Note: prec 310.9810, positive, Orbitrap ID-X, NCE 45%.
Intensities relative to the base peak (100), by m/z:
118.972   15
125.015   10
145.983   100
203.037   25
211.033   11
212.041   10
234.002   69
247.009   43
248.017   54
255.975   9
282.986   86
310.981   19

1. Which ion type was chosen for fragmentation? [M+H]+
2. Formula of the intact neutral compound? C13H8Cl2N2OS
3. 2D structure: O=C1CN=C(c2ccccc2Cl)c2cc(Cl)sc2N1
